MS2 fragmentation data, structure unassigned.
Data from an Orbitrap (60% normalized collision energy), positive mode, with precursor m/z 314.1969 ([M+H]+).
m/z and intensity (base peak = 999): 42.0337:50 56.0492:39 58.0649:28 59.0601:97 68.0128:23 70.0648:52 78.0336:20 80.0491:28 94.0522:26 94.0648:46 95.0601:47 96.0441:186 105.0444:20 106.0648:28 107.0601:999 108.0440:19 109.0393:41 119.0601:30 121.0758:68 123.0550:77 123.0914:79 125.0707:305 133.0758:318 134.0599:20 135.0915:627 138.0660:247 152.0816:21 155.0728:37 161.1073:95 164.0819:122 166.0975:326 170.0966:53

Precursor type [M+H]+; M(neutral) = 314.1969 - 1.0073 = 313.1896 Da.
For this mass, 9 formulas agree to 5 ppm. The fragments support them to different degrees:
C17H23N5O -2.0 ppm, 100%
C16H27NO5 +2.2 ppm, 12%
C9H25ClFN9 -3.0 ppm, 20%
C17H23N5O explains m/z 125.0707 as C6H9N2O+, a fragment for which C9H25ClFN9 has no subformula.
Final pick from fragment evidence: C17H23N5O, at -2.0 ppm, RDBE 9.
Observed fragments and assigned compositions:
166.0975 C8H12N3O+, loss of C9H12N2
135.0915 C8H11N2+, loss of C9H13N3O
133.0758 C8H9N2+, loss of C9H15N3O
125.0707 C6H9N2O+, loss of C11H15N3
107.0601 C6H7N2+, loss of C11H17N3O
Answer: 1-(6-ethoxy-2-methylpyrimidin-4-yl)-4-(pyridin-2-yl)-1,4-diazepane; C17H23N5O; CCOc1cc(N2CCCN(c3ccccn3)CC2)nc(C)n1
